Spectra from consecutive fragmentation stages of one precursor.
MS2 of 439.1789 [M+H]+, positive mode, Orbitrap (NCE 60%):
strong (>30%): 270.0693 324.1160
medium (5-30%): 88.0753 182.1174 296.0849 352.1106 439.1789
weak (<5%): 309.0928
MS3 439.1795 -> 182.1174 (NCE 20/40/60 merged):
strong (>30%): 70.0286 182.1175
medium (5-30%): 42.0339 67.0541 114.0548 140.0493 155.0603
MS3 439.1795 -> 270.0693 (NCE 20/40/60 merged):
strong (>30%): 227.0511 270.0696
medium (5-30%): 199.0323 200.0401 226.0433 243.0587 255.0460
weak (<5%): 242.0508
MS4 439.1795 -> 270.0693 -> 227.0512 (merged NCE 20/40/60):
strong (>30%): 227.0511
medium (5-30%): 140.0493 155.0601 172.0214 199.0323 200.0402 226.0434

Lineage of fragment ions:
C23H27N4O3S+ -(C13H11N3OS)-> C10H16NO2+
C23H27N4O3S+ -(C9H15NO2)-> C14H12N3OS+ -(C2H3O)-> C12H9N3S+
Q: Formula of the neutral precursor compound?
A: C23H26N4O3S
Q: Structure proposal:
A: COc1ccc(-c2ccc3nc(N4CCC(C(=O)N5CCOCC5)CC4)sc3n2)cc1
Q: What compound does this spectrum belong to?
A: 4-{1-[5-(4-METHOXYPHENYL)-[1,3]THIAZOLO[5,4-B]PYRIDIN-2-YL]PIPERIDINE-4-CARBONYL}MORPHOLINE
